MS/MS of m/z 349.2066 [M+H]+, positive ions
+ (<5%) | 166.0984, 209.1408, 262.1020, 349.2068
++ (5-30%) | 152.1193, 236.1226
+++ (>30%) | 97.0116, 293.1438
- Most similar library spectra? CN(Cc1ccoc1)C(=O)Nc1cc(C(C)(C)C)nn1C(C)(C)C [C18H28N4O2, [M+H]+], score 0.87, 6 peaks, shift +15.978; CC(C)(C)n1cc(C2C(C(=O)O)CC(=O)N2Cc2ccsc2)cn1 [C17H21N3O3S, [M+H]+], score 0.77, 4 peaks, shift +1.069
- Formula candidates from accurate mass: C19H34Cl2O (+1.9 ppm), C23H25FN2 (-2.5 ppm), C17H33ClN2OS (-2.6 ppm), C18H28N4OS (+2.7 ppm), C20H29ClN2O (+7.1 ppm); 30 CHNOPSFCl formulas within 10 ppm
- Predicted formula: C18H28N4OS
- Fragmentation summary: 293.1438 C14H21N4OS+; 97.0116 C5H5S+
- DBE: 7
- Structure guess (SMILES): CN(Cc1cccs1)C(=O)Nc1cc(C(C)(C)C)nn1C(C)(C)C
- Instrument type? Bruker timsTOF Pro 2
- Which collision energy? 20/40/60 eV combined
- Collision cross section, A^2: 186.4
